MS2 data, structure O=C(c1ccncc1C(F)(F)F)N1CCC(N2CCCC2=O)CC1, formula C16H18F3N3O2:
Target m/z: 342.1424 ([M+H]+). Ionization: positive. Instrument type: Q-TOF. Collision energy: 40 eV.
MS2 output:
Large (above 30% of base peak): 148.038 [C6H5F3N+]	174.017 [C7H3F3NO+] | Medium (5-30%): 82.066 [C5H8N+]	86.061 [C4H8NO+]	124.076	146.022 [C6H3F3N+]	152.108	183.037 [C8H5F2N2O+]	237.084	257.090 [C12H12F3N2O+]	322.137 [C16H18F2N3O2+] | Small (below 5%): 156.026
